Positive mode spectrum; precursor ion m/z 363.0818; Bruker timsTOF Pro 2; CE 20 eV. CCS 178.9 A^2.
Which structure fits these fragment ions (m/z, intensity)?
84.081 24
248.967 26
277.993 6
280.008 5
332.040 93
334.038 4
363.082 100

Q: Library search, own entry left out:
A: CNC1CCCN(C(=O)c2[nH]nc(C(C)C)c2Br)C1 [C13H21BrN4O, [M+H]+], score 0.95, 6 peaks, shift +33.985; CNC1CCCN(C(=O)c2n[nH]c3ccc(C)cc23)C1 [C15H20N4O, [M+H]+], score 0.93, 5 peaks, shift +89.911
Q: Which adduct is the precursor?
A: [M+H]+
Q: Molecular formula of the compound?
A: C16H19BrN4O
Q: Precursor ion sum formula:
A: C16H20BrN4O+
Q: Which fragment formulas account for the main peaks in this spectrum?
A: 332.040 C15H15BrN3O+; 280.008 C11H11BrN3O+; 277.993 C11H9BrN3O+; 248.967 C10H6BrN2O+; 84.081 C5H10N+
Q: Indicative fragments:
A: 84.081 = tetrahydropyridinium (piperidine type)
Q: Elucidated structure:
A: CNC1CCCN(C(=O)c2ccn(-c3cccc(Br)c3)n2)C1
